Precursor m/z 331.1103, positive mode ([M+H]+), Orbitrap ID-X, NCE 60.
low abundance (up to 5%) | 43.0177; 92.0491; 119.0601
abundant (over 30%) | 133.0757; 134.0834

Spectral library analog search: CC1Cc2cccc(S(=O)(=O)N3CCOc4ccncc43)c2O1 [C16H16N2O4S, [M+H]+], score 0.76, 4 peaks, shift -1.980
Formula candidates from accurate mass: C20H14F4 (-0.4 ppm), C17H18N2O3S (-2.4 ppm), C17H21ClF2S (+2.9 ppm), C11H23ClN2O5S (+4.3 ppm); 39 CHNOPSFCl formulas within 5 ppm
Molecular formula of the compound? C17H18N2O3S
Predicted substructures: amide, aniline nitrogen, sulfonamide, benzene ring
Structural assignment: O=S(=O)(c1ccc(C)cc1)N1CCN(C(C)=O)c2ccccc21
